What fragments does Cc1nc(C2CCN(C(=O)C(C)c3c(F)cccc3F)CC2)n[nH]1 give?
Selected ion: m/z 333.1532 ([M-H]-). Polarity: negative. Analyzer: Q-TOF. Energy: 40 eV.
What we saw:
108.058 27
121.065 25 C8H9O-
136.088 28 C7H10N3-
163.099 65 C8H11N4-
164.051 96
165.114 999 C8H13N4-
